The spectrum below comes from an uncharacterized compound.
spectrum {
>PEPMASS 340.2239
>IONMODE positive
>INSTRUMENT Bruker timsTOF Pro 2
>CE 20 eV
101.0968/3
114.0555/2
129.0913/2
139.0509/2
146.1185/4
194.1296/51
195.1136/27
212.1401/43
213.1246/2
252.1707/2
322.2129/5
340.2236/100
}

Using [M+H]+, the arithmetic 340.2239 - 1.0073 gives 339.2166 Da for M.
The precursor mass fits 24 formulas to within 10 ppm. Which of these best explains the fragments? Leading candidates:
C17H29N3O4 +2.4 ppm, 100%
C15H34NO5P -2.5 ppm, 99%
C15H26FN7O -4.9 ppm, 100%
C16H32F2NO2P +8.1 ppm, 99%
Tie-break: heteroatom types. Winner C17H29N3O4 (+2.4 ppm, RDBE 5); runner-up C15H26FN7O needs more element kinds.
How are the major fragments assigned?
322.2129 C17H28N3O3+, loss of water (H2O)
212.1401 C10H18N3O2+, loss of C7H12O2
195.1136 C10H15N2O2+, loss of C7H15NO2
194.1296 C10H16N3O+, loss of C7H14O3
146.1185 C7H16NO2+, loss of C10H14N2O2
Explained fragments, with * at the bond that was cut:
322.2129 *C(=O)C(C)(C)C(C)(C)NC(=O)CCCc1nc(C(C)(C)C)no1
212.1401 *NC(=O)CCCc1nc(C(C)(C)C)no1
195.1136 *C(=O)CCCc1nc(C(C)(C)C)no1
146.1185 *NC(C)(C)C(C)(C)C(=O)O
Record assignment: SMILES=C(CC(=O)NC(C)(C)C(C)(C)C(=O)O)Cc1nc(C(C)(C)C)no1; formula=C17H29N3O4
